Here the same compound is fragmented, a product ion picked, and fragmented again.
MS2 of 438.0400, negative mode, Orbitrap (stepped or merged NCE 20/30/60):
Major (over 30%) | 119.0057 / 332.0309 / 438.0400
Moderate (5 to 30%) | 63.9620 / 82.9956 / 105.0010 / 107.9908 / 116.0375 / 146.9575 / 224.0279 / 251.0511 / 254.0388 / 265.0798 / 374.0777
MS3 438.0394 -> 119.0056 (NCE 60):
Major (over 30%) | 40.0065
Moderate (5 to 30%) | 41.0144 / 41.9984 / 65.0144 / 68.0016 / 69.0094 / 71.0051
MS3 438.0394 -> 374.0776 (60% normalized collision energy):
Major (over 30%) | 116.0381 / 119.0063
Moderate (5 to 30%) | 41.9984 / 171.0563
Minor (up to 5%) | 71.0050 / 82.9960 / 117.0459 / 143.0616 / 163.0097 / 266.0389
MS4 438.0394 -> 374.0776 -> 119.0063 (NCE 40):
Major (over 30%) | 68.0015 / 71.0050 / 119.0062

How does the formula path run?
C18H14F2N3O4S2- -(C15H13NO3S2)-> C3HF2N2O-
C18H14F2N3O4S2- -(O2S)-> C18H14F2N3O2S- -(C15H13NOS)-> C3HF2N2O-
Q: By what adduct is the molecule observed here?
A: [M-H]-
Q: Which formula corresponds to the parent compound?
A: C18H15F2N3O4S2
Q: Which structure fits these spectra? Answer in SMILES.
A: c1cc(-c2noc(C(F)F)n2)ccc1C(=O)NC1CC(C)S(=O)(=O)c2sccc21
